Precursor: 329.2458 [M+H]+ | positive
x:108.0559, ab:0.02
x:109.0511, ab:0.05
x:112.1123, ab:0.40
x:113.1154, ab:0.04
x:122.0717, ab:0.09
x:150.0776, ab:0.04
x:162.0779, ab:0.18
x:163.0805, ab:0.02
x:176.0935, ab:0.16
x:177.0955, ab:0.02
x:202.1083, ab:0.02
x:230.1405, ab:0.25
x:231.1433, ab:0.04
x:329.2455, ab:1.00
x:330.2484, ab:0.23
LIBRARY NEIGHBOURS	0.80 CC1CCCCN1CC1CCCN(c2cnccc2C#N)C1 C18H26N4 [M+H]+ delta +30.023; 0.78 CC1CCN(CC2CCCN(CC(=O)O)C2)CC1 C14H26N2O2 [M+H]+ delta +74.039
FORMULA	C18H28N6
FRAGMENTS	230.1405 C12H16N5+; 162.0779 C7H8N5+; 112.1123 C7H14N+
RDBE	8
GROUPS	tertiary amine; piperidine; pyrimidine
SMILES	Cc1cc(N2CCCC(CN3CCCCCC3)C2)n2ncnc2n1
INSTRUMENT	Bruker timsTOF Pro 2
COLLISION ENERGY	20/40/60 eV combined
CCS	179.5
